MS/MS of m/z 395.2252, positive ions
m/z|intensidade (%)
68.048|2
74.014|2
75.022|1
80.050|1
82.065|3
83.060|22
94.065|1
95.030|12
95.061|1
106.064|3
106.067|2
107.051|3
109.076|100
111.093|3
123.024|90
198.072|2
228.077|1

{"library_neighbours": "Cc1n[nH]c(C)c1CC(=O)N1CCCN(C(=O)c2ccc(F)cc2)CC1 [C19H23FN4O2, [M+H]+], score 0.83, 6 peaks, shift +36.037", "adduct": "[M+H]+", "candidate_formulas": "C22H34O4S (+0.4 ppm), C23H27FN4O (+2.6 ppm), C15H31FN6O3S (+4.3 ppm), C20H37ClFO2P (-6.2 ppm); 60 CHNOPSFCl formulas within 10 ppm", "formula": "C23H27FN4O", "fragments": "123.024 C7H4FO+; 111.093 C6H11N2+; 109.076 C6H9N2+; 106.064 C7H8N+; 95.030 C6H4F+; 83.060 C4H7N2+", "groups": "amide, secondary amine, benzene ring, pyrazole, aryl fluoride", "smiles": "Cc1c(C(C)NCc2ccc(NC(=O)c3ccc(F)cc3)cc2)cnn1C(C)C", "instrument": "Bruker timsTOF Pro 2", "collision_energy": "60 eV", "ccs": "192.1"}
